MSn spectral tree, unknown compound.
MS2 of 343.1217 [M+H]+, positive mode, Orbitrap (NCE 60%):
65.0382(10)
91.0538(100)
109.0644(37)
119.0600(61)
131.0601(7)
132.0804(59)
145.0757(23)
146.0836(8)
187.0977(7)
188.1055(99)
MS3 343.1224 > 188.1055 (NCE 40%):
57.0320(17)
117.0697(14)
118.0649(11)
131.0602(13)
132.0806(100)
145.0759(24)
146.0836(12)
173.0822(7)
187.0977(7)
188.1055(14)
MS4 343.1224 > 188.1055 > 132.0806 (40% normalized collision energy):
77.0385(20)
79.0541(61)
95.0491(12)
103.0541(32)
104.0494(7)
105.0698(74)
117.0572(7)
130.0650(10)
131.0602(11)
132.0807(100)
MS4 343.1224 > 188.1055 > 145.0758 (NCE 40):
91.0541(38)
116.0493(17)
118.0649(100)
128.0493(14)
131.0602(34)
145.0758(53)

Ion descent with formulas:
C17H19N4O2S+ -(C7H7O2S)-> C10H12N4+ -(CH3N2)-> C9H9N2+
1. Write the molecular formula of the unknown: C17H18N4O2S
2. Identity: 3-(3,4-DIMETHYLPHENYL)-1-(4-METHYLBENZENESULFONYL)-1H-1,2,4-TRIAZOL-5-AMINE
3. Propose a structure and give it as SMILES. Cc1ccc(S(=O)(=O)n2nc(-c3ccc(C)c(C)c3)nc2N)cc1
